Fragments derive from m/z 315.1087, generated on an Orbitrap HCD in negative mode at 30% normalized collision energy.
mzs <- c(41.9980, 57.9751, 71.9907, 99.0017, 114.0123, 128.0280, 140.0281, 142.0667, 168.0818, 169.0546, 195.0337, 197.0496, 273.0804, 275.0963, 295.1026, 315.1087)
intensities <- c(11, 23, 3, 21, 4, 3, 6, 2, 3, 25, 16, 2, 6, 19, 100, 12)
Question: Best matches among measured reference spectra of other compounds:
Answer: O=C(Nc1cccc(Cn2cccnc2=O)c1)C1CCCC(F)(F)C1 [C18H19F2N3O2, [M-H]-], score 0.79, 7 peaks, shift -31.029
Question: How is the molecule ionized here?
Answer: [M-H]-
Question: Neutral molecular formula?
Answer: C13H18F2N4OS
Question: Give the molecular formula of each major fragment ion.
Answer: 295.1026 C13H16FN4OS-, 275.0963 C13H15N4OS-, 195.0337 C7H7N4OS-, 169.0546 C6H9N4S-, 99.0017 C3H3N2S-
Question: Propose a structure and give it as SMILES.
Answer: Cc1nnc(N2CC(NC(=O)C3CCC(F)(F)CC3)C2)s1
